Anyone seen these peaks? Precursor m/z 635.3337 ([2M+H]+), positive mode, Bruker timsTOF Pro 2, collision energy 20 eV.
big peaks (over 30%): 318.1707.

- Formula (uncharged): C18H23NO4
- Peak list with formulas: 318.1707 C18H24NO4+
